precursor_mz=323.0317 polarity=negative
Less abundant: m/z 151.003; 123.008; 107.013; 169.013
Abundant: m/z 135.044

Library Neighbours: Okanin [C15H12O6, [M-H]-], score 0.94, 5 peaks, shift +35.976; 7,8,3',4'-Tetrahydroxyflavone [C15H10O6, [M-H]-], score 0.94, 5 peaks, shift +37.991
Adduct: [M+Cl]-
Neutral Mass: 288.0634
Formula: C15H12O6
Fragments: 151.003 C7H3O4-, 135.044 C8H7O2-, 123.008 C6H3O3-, 107.013 C6H3O2-
Rdbe: 10
Class: Phenylpropanoids and polyketides / Flavonoids
Name: Isookanin
Smiles: O=C1CC(c2ccc(O)c(O)c2)Oc2c1ccc(O)c2O
Main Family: Fabaceae
Instrument: Orbitrap ID-X
Collision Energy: NCE 60%
